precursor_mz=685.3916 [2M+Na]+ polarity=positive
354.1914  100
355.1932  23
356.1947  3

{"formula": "C17H25N5O2", "instrument": "Bruker timsTOF Pro 2", "collision_energy": "40 eV", "ccs": "259.1"}
